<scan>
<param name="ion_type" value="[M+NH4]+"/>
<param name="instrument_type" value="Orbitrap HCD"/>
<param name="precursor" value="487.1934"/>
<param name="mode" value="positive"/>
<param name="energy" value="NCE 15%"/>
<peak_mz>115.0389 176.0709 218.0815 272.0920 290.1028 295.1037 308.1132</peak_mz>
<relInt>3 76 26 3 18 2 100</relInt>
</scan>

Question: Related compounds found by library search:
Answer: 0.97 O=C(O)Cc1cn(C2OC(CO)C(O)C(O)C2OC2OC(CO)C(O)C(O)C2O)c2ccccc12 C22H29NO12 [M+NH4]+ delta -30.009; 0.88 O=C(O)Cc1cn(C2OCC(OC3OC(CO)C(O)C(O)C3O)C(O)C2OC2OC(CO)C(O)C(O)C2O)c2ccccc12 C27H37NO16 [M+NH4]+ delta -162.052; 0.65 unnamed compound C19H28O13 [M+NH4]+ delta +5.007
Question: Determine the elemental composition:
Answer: C21H27NO11
Question: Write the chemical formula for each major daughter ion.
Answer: 308.1132 C15H18NO6+, 290.1028 C15H16NO5+, 218.0815 C12H12NO3+, 176.0709 C10H10NO2+
Question: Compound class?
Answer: Indoles and derivatives / Indolyl carboxylic acids and derivatives
Question: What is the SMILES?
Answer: O=C(O)Cc1cn(C2OCC(O)C(O)C2OC2OC(CO)C(O)C(O)C2O)c2ccccc12
